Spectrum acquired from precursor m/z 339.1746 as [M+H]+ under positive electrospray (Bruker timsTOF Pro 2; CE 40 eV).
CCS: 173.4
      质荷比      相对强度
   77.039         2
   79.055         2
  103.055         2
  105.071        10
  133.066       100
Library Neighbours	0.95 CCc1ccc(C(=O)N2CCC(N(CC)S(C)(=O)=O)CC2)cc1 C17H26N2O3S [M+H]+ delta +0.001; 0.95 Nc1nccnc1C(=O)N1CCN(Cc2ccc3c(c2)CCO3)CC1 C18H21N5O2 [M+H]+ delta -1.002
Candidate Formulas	C25H22O (+0.8 ppm), C12H21F3N6O2 (-1.4 ppm), C17H26N2O3S (+2.7 ppm), C15H28FO5P (+4.4 ppm), C15H25F3N2OS (+9.9 ppm); 43 CHNOPSFCl formulas within 10 ppm
Formula	C17H26N2O3S
Rdbe	6
Smiles	CS(=O)(=O)NCCC1CCCCN1Cc1cccc2c1OCC2
